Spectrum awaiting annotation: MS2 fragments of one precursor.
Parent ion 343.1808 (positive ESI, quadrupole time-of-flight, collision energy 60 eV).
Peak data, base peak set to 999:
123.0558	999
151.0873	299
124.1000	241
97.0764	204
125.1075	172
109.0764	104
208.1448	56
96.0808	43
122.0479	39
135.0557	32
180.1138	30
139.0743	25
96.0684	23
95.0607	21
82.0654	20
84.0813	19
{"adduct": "[M+H]+", "formula": "C15H26N4O3S", "smiles": "CCn1nc(C)c(C(=O)NCC2CCN(S(C)(=O)=O)CC2)c1C"}
